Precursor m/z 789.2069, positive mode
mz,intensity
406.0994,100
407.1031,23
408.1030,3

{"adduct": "[2M+Na]+", "formula": "C17H16F3N3O4", "instrument": "Bruker timsTOF Pro 2", "collision_energy": "20 eV", "ccs": "265.2"}
